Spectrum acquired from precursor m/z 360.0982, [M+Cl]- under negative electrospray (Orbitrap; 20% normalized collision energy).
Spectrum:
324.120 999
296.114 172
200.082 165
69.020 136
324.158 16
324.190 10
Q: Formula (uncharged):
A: C15H15N7O2
Q: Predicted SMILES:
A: Cn1ccnc1C(=O)c1ccc(NC(=O)CCn2cnnn2)cc1
